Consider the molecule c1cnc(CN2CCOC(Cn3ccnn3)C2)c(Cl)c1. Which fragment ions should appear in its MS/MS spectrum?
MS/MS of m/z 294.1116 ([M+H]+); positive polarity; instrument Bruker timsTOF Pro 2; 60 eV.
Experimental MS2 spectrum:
strong (>30%): 126.011 [C6H5ClN+] 90.034 [C6H4N+] 127.019 99.000 91.042 [C6H5N+]
medium (5-30%): 92.050 [C6H6N+] 117.058 [C8H7N+] 114.011 [C5H5ClN+] 72.985 140.027 [C7H7ClN+] 84.045 [C4H6NO+] 153.022 [C7H6ClN2+]
Collision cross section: 158.5
